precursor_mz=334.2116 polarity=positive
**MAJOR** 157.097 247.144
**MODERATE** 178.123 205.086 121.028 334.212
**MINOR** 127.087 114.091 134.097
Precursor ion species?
[M+H]+
Which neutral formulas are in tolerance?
C13H28ClN7O (-0.2 ppm), C12H28N7O2P (+0.3 ppm), C18H27N3O3 (-2.8 ppm), C16H26F3N3O (+4.6 ppm), C11H27N9OS (-4.8 ppm); 9 CHNOPSFCl formulas within 5 ppm
Molecular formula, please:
C18H27N3O3
Major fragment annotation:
247.144 C14H19N2O2+, 178.123 C11H16NO+, 157.097 C7H13N2O2+, 127.087 C6H11N2O+
Structure, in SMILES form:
N1(CCNC(=O)N2CCCOC(c3ccccc3)C2)CCOCC1
Instrument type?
Orbitrap ID-X
Energy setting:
NCE 30%
